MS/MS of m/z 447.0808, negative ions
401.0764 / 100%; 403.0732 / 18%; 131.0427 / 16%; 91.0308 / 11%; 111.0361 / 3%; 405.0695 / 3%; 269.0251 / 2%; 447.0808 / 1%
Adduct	[M+HCOO]-
Formula	C17H18Cl2F2N4O
Groups	amide; aniline nitrogen; benzene ring; piperidine; pyrazole; aryl chloride
Name	N-[1-(2,4-dichlorophenyl)piperidin-3-yl]-3-(difluoromethyl)-1-methyl-1H-pyrazole-4-carboxamide
Smiles	Cn1cc(C(=O)NC2CCCN(c3ccc(Cl)cc3Cl)C2)c(C(F)F)n1
Instrument	Bruker timsTOF Pro 2
Collision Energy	stepped 20/40/60 eV
Ccs	205.7
